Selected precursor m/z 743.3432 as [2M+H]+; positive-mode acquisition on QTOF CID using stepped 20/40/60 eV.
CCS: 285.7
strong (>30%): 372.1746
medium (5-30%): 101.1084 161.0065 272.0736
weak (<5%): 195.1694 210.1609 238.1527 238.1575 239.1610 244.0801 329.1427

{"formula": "C20H25N3O2S", "precursor_ion": "C40H51N6O4S2+", "fragments": "161.0065 C9H5OS+; 101.1084 C5H13N2+", "smiles": "CN1CCN(C(=O)C2CCN(C(=O)c3csc4ccccc34)CC2)CC1"}
